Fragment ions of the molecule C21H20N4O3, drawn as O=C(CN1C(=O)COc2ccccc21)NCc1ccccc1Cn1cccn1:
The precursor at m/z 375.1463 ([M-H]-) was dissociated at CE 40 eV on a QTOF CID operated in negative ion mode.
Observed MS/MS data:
> 67.0311 9 (C3H3N2-)
> 93.0349 3 (C6H5O-)
> 116.0503 8 (C8H6N-)
> 118.0302 22 (C7H4NO-)
> 120.0463 80 (C7H6NO-)
> 134.0600 6 (C8H8NO-)
> 144.0451 6 (C9H6NO-)
> 145.0382 2
> 146.0240 5 (C8H4NO2-)
> 148.0409 100 (C8H6NO2-)
> 177.0688 4 (C9H9N2O2-)
> 187.0505 2 (C10H7N2O2-)
Collision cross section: 196.2
